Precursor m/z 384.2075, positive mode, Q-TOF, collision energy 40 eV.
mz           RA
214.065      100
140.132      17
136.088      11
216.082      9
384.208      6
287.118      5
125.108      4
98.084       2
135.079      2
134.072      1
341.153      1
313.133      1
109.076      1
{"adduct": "[M+H]+", "formula": "C17H29N5O3S", "smiles": "CC(C)N1CCCN(C(=O)C2c3cnn(C)c3CCN2S(C)(=O)=O)CC1"}
